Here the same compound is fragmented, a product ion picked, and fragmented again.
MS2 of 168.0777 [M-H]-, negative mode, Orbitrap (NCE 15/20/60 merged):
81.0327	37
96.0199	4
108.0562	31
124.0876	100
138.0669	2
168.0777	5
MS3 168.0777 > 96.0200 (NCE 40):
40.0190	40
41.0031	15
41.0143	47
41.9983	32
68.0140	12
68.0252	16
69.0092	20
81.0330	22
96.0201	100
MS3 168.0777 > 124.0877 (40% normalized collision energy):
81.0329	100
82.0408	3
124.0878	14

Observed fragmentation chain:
C7H10N3O2- -(C4H8O)-> C3H2N3O-
C7H10N3O2- -(CO2)-> C6H10N3-
What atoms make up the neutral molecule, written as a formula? C7H11N3O2. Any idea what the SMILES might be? CC(C)C(C(=O)O)c1ncn[nH]1.
